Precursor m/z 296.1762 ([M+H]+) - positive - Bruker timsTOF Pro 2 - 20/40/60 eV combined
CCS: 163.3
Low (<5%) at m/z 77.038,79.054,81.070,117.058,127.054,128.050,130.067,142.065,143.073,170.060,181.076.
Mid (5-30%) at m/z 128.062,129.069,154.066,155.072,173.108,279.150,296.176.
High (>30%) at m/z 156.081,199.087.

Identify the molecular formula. C18H21N3O. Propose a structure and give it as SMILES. NC1CC(C(=O)NCCc2ccc3ncccc3c2)C2CC12.
